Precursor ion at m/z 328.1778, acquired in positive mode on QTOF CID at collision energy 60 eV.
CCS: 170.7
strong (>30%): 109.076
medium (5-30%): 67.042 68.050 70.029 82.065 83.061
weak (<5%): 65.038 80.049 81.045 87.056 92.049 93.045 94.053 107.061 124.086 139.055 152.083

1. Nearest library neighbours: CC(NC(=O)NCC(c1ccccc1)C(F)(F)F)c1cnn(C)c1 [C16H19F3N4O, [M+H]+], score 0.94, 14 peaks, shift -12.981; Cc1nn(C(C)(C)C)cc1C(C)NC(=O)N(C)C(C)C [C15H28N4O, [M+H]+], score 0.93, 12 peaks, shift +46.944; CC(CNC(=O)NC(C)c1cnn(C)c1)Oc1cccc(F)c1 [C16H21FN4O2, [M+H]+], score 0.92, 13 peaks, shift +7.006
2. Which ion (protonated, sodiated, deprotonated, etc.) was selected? [M+H]+
3. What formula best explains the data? C17H21N5O2
4. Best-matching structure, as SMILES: CC(NC(=O)NCCOc1ccc(CC#N)cc1)c1cnn(C)c1
